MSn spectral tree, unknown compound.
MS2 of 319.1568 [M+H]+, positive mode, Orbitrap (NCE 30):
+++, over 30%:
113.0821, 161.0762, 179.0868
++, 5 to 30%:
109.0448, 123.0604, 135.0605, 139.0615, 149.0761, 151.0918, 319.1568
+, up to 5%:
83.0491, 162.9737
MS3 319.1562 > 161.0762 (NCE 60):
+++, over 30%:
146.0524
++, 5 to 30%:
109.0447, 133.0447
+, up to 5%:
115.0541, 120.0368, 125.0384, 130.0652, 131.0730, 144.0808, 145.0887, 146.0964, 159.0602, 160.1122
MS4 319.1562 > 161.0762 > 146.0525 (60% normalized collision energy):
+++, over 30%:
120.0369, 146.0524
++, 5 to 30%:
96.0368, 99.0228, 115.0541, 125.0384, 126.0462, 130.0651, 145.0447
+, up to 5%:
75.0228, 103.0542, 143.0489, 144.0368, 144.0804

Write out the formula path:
C16H20FN4O2+ -(C5H10N4O2)-> C11H10F+ -(CH3)-> C10H7F+
formula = C16H19FN4O2
smiles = CCn1cnnc1NC(=O)C1(c2cccc(F)c2)CCOCC1
